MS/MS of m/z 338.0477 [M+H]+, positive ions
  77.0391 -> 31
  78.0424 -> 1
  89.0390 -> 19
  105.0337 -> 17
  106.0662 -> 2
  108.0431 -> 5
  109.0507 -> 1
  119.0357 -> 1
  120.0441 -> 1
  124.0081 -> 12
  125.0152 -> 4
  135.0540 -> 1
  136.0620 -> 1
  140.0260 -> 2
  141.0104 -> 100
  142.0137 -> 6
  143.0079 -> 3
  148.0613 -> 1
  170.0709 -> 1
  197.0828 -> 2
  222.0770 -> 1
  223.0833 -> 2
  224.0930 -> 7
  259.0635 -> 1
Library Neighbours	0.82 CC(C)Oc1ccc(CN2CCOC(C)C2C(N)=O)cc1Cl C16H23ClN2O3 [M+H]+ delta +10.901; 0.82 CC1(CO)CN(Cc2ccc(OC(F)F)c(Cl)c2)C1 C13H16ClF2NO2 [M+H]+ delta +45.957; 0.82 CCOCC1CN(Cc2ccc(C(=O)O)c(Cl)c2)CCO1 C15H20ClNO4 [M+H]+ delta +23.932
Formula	C13H12ClN5O2S
Fragments	124.0081 C7H5Cl+, 89.0390 C7H5+, 77.0391 C6H5+
Rdbe	10
Smiles	CS(=O)(=O)c1ccc(CNc2ncnc3nc[nH]c23)cc1Cl
Instrument	Bruker timsTOF Pro 2
Collision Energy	60 eV
Ccs	178.1
